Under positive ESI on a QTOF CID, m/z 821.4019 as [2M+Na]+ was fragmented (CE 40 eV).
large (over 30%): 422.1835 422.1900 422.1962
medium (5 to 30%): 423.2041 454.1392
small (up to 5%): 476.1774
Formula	C24H25N5O
Fragments	422.1962 C24H25N5NaO+
